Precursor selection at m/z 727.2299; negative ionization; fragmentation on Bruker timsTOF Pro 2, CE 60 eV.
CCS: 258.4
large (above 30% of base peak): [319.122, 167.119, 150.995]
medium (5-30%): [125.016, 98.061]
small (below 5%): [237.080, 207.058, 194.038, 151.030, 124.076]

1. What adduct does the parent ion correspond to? [2M-H]-
2. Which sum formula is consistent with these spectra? C18H21ClN2O4
3. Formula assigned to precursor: C36H41Cl2N4O8-
4. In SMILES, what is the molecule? O=C(Cc1cccc(Cl)c1)N1CCN(C(=O)C2(C(=O)O)CCC2)CC1
